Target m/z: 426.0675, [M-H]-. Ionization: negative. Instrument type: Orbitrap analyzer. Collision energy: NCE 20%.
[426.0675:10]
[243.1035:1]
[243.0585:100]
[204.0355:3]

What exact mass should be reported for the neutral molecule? 427.0757
Give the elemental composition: C21H18ClN3O3S
Structure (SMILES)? COc1ccc(-c2cn3c(CC(=O)Nc4ccc(OC)c(Cl)c4)csc3n2)cc1
